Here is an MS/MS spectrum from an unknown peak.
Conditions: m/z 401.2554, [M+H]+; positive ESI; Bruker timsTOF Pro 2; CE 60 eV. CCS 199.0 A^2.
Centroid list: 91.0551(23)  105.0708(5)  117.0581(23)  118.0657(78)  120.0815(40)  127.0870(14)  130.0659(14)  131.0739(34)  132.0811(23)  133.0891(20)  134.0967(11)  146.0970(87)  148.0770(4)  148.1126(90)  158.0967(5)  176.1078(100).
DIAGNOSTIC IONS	91.0551 = benzyl/tropylium
FORMULA	C22H32N4O3
RDBE	9
SMILES	CN(Cc1ccccc1N1CCOCC1)C(=O)NC1CCN(C(=O)C2CC2)CC1
NAME	1-(1-cyclopropanecarbonylpiperidin-4-yl)-3-methyl-3-{[2-(morpholin-4-yl)phenyl]methyl}urea
